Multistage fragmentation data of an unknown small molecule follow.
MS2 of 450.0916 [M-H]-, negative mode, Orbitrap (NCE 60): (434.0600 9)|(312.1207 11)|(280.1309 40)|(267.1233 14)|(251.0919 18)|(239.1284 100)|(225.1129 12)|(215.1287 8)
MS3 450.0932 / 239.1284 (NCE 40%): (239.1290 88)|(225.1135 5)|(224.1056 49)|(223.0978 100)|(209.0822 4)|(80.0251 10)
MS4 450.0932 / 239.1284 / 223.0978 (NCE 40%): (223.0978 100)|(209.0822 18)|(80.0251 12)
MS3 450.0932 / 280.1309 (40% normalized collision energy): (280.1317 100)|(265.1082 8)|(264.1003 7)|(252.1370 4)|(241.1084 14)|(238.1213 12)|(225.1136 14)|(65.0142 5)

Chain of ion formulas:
C22H21BrN5O-, minus C8H6BrNO gives C14H15N4-, minus CH4 gives C13H11N4-
C22H21BrN5O-, minus C6H5BrN gives C16H16N4O-
Q: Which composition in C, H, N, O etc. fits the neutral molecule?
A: C22H22BrN5O
Q: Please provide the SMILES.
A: CC(C)(C)c1ccc(-c2nc3nc(CNc4ccc(Br)cc4)cc(=O)n3[nH]2)cc1
Q: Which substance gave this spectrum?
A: 5-{[(4-BROMOPHENYL)AMINO]METHYL}-2-(4-TERT-BUTYLPHENYL)-4H,7H-[1,2,4]TRIAZOLO[1,5-A]PYRIMIDIN-7-ONE
